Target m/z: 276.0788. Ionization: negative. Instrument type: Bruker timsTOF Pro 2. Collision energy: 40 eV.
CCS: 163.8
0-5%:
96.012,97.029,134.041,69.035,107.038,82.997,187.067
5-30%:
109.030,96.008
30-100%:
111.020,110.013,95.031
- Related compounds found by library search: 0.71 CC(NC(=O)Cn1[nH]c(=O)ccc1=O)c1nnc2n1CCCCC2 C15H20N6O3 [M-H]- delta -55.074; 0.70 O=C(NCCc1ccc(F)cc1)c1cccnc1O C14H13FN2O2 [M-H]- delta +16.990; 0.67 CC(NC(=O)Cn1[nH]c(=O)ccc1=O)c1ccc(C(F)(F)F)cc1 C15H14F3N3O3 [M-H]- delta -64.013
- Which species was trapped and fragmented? [M-H]-
- Which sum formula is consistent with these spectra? C13H12FN3O3
- Note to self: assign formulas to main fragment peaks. 111.020 C4H3N2O2-, 110.013 C4H2N2O2-, 96.008 C4H2NO2-, 95.031 C6H4F-
- To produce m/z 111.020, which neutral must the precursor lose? C9H8FNO
- Annotation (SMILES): c1(F)cccc(CNC(=O)Cn2[nH]c(=O)ccc2=O)c1
